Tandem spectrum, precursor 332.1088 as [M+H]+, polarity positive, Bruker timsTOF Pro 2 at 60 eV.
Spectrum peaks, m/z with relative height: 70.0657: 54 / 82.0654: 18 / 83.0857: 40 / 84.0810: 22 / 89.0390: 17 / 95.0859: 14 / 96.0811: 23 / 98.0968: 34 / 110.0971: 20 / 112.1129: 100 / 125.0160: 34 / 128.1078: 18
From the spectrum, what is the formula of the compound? C15H22ClNO3S
Candidate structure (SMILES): Cc1cccc(Cl)c1S(=O)(=O)N1CCCC(CCO)CC1
